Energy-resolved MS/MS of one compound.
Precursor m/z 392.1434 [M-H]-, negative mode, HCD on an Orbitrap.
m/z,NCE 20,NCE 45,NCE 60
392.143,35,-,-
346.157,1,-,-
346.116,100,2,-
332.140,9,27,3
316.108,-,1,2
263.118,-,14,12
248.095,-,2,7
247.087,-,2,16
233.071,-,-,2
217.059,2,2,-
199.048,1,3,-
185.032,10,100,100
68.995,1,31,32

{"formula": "C22H23N3O2S", "smiles": "c1cc(C)cc2c(Nc3cccc(OC)c3)cc(C(=O)N3CCSCC3)nc12", "name": "N-(3-METHOXYPHENYL)-6-METHYL-2-(THIOMORPHOLINE-4-CARBONYL)QUINOLIN-4-AMINE"}
